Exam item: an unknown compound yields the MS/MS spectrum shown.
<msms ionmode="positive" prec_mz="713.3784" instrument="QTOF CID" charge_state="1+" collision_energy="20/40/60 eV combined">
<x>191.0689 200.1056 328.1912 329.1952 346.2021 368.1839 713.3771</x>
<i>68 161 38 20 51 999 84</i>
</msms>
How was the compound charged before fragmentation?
[2M+Na]+
Formula, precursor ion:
C40H54N2NaO8+
Fragment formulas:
368.1839 C20H27NNaO4+, 328.1912 C20H26NO3+, 200.1056 C11H15NNaO+, 191.0689 C9H12NaO3+
Best-fit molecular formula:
C20H27NO4
What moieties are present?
carboxylic acid, amide, methoxy, benzene ring
Resolved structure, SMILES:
COc1ccc2c(c1)N(C(=O)CC1(C(=O)O)CCCCC1)CCCC2
